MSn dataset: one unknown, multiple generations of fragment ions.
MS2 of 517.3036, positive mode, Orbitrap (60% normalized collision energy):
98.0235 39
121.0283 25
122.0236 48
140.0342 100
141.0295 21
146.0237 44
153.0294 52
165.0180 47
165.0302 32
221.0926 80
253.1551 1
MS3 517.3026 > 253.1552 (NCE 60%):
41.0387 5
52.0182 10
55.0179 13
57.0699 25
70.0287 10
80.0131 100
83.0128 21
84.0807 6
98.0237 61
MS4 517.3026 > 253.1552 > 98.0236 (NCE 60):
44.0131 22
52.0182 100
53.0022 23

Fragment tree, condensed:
C27H41N4O6+ -(C14H20N2O3)-> C13H21N2O3+ -(C9H17NO)-> C4H4NO2+
1. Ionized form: [M+H]+
2. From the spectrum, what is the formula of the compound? C27H40N4O6
3. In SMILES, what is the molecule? CCCCN1C(=O)C(=CC=CC2C(=O)N(CCCC)C(=O)N(CCCC)C2=O)C(=O)N(CCCC)C1=O
4. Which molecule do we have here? DiBAC4(3)
